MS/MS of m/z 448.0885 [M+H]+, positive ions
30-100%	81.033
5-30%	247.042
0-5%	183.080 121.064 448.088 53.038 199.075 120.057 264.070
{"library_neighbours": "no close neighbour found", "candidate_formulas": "C21H21NO6S2 (+0.4 ppm), C14H22Cl2F2N5O3P (+1.5 ppm), C21H16ClF6NO (-2.8 ppm), C14H25Cl2FN5O2PS (-3.5 ppm), C25H10F5N3 (+3.9 ppm); 156 CHNOPSFCl formulas within 5 ppm", "formula": "C21H21NO6S2", "fragments": "247.042 C13H11O3S+, 183.080 C13H11O+, 81.033 C5H5O+", "rdbe": "12", "smiles": "COc1ccc(-c2ccc(S(=O)(=O)N3CC(S(=O)(=O)Cc4ccco4)C3)cc2)cc1", "instrument": "Orbitrap ID-X", "collision_energy": "NCE 15%"}
